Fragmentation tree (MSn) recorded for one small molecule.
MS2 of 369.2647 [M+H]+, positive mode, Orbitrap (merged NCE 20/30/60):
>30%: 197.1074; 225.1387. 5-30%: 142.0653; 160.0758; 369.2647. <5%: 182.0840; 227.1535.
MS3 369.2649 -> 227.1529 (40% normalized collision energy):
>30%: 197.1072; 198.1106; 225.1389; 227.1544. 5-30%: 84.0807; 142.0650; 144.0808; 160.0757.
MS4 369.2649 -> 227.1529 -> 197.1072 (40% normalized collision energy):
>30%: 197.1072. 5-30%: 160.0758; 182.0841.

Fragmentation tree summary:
C22H33N4O+ -(C7H14N2O)-> C15H19N2+ -(C2H6)-> C13H13N2+
formula	C22H32N4O
smiles	c12ccccc1cc(CNCC(O)CN1CCCC1)c(N1CCCCC1)n2
